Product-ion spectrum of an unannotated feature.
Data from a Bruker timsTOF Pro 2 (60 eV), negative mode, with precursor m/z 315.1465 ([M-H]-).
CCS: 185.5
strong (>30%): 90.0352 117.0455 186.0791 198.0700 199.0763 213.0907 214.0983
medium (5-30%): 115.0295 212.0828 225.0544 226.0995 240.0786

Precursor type [M-H]-; M(neutral) = 315.1465 + 1.0073 = 316.1538 Da.
formula_candidates=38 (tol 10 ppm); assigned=C16H20N4O3; error=+0.7 ppm; rdbe=9
Fragments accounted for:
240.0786 C13H10N3O2-, loss of C3H9NO
226.0995 C13H12N3O-, loss of C3H7NO2
214.0983 C12H12N3O-, loss of C4H7NO2
212.0828 C12H10N3O-, loss of C4H9NO2
186.0791 C11H10N2O-, loss of C5H9N2O2
117.0455 C7H5N2-, loss of C9H14N2O3
90.0352 C6H4N-, loss of C10H15N3O3
Give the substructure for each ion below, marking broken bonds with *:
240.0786 *C(=O)Nc1cccc(-c2nc(CC)cc(=O)[nH]2)c1
214.0983 *Nc1cccc(-c2nc(CC)cc(=O)[nH]2)c1
212.0828 *Nc1cccc(-c2nc(CC)cc(=O)[nH]2)c1
186.0791 *Cc1cc(=O)[nH]c(-c2cccc(*)c2)n1
Verdict: O(C)CC(N)C(=O)Nc1cccc(-c2nc(CC)cc(=O)[nH]2)c1 (formula C16H20N4O3).
